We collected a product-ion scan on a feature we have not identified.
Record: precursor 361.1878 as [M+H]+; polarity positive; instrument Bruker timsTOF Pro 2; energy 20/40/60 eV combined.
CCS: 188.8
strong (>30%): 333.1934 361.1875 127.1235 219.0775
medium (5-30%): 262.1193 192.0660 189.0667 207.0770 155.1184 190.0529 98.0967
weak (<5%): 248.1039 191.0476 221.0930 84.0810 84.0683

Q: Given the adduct [M+H]+, what is the neutral mass? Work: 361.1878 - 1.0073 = 360.1805 Da.
The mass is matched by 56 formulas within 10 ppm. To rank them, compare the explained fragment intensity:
C18H24N4O4 +2.1 ppm, 96%
C16H26F2N4OS +2.7 ppm, 92%
C11H24N10O2S +0.2 ppm, 81%
C18H24N4O4 accounts for m/z 189.0667 as C10H9N2O2+, something the runner-up C16H26F2N4OS cannot do.
Top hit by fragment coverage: C18H24N4O4 [+2.1 ppm, RDBE 9]
Here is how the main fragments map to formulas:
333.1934 C17H25N4O3+, loss of carbon monoxide (CO)
262.1193 C13H16N3O3+, loss of C5H9NO
219.0775 C11H11N2O3+, loss of C7H14N2O
189.0667 C10H9N2O2+, loss of C8H16N2O2
127.1235 C7H15N2+, loss of C11H10N2O4
Likely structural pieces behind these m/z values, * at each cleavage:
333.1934 *NCCN(Cc1nc2cc(OC)c(OC)cc2c(=O)[nH]1)C(*)C(C)C
262.1193 *CCN(*)Cc1nc2cc(OC)c(OC)cc2c(=O)[nH]1
219.0775 *Cc1nc2cc(OC)c(OC)cc2c(=O)[nH]1
Output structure COc1cc2nc(CN3CCNC(=O)C3C(C)C)[nH]c(=O)c2cc1OC, formula C18H24N4O4.
